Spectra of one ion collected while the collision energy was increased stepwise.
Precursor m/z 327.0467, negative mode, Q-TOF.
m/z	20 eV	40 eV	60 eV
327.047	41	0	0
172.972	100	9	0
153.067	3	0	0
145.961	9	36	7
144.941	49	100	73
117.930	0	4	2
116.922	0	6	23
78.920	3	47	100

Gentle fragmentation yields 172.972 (C5H6BrN2-) as the main ion, while stronger fragmentation makes 78.920 (Br-) the main ion.
Ion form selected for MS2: [M-H]-. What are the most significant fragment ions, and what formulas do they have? 172.972 C5H6BrN2-, 144.941 C3H2BrN2-, 78.920 Br-. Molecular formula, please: C12H17BrN4O2. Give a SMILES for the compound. CCn1ncc(Br)c1C(=O)NC1CCC(=O)N(C)C1.
